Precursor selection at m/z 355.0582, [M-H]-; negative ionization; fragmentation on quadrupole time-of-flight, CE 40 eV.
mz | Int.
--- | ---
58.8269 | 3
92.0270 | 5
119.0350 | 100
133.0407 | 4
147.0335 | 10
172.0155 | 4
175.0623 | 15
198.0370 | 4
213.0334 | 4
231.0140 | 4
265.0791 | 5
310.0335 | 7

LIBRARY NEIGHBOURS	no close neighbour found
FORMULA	C15H12ClF3N4O
NEUTRAL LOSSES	CH3NO (formamide (or NH3 + CO)) to 310.0335
SMILES	Nc1ncncc1C(=O)NC1(c2cc(C(F)(F)F)ccc2Cl)CC1
